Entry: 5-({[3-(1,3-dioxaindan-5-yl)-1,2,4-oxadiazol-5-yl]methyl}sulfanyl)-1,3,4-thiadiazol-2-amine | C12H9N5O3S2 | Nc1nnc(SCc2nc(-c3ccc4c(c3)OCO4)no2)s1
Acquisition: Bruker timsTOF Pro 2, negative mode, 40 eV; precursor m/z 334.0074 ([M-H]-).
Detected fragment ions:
Tall [above 30% of base peak]: 72.988
Medium [5-30%]: 130.960,97.982 [C2N3S-]
Short [below 5%]: 205.971
Collision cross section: 179.9
